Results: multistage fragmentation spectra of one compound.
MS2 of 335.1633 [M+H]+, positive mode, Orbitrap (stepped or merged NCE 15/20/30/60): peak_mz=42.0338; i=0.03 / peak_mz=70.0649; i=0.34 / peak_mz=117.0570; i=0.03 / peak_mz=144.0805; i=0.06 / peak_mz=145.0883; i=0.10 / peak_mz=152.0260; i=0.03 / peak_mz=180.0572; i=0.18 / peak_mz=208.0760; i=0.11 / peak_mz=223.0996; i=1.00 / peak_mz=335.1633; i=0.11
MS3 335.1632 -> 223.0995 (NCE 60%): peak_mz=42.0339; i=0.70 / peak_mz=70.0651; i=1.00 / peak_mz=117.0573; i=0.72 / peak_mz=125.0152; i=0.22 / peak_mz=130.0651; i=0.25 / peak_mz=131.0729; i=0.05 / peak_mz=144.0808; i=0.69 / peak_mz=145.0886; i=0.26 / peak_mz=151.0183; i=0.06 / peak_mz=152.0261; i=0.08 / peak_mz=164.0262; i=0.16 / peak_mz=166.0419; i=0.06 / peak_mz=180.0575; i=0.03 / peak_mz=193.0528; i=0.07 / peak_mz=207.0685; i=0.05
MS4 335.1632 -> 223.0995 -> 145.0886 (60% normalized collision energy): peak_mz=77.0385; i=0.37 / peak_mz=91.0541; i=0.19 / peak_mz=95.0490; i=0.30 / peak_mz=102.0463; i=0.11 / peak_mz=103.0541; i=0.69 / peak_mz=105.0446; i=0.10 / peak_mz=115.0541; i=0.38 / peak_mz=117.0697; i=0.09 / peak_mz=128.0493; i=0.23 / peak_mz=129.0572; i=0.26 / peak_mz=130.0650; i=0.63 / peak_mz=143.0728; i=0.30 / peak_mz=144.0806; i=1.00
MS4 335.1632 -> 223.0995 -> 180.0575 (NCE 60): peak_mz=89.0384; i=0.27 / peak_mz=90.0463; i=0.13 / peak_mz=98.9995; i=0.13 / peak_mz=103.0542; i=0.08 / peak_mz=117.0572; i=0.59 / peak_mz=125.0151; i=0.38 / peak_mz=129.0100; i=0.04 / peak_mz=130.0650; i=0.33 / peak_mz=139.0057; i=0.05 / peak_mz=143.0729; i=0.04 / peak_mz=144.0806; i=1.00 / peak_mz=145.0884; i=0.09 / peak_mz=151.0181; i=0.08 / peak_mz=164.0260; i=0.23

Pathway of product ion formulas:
C17H24ClN4O+ -(C5H8N2O)-> C12H16ClN2+ -(C2H5ClN)-> C10H11N+
C17H24ClN4O+ -(C5H8N2O)-> C12H16ClN2+ -(C2H5N)-> C10H11ClN+
formula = C17H23ClN4O
smiles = n1oc(CN2CCN(c3cc(Cl)ccc3C)CC2)nc1C(C)C
name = 1-(5-chloro-2-methylphenyl)-4-{[3-(propan-2-yl)-1,2,4-oxadiazol-5-yl]methyl}piperazine
